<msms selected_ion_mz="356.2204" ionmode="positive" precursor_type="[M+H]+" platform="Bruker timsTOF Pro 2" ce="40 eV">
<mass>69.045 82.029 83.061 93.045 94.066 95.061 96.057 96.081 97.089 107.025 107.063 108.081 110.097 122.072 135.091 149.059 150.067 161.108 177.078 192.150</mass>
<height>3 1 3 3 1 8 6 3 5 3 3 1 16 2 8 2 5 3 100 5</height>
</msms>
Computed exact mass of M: 355.2121
Which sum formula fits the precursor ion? C18H26N7O+
Note: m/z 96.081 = C6H10N+
Identify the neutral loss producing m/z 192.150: C7H8N4O
Which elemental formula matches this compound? C18H25N7O
Functional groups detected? tertiary amine; aniline nitrogen; piperidine; pyrazole; pyrimidine
2D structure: Cc1noc2ncnc(N(C)CC3CCCN(C)C3c3ccnn3C)c12
